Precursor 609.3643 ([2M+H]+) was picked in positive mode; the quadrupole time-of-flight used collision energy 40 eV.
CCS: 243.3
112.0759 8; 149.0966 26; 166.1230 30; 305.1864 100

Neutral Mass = 304.1787
Formula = C17H24N2O3
Fragments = 305.1864 C17H25N2O3+; 166.1230 C10H16NO+; 149.0966 C10H13O+; 112.0759 C6H10NO+
Name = (2S,4S)-N-[2-(2-methoxy-5-methylphenyl)ethyl]-4-methyl-6-oxopiperidine-2-carboxamide
Smiles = COc1ccc(C)cc1CCNC(=O)C1CC(C)CC(=O)N1
